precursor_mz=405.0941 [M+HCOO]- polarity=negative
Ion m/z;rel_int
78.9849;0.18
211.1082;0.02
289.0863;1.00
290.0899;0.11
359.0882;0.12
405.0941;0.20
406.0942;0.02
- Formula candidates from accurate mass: C12H13N10O2P (-0.4 ppm), C12H19F3N2O5S (-2.2 ppm), C17H19ClF2O4 (+5.3 ppm); 121 CHNOPSFCl formulas within 10 ppm
- what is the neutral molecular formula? C12H19F3N2O5S
- Assigned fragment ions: 359.0882 C12H18F3N2O5S-, 289.0863 C11H17N2O5S-, 78.9849 CH3O2S-
- Common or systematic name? 1-[(2R,4S)-1-methanesulfonyl-4-methoxypyrrolidine-2-carbonyl]-3-(trifluoromethyl)pyrrolidin-3-ol
- Proposed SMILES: COC1CC(C(=O)N2CCC(O)(C(F)(F)F)C2)N(S(C)(=O)=O)C1
- Instrument: Bruker timsTOF Pro 2
- Energy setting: 20 eV
- CCS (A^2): 179.4
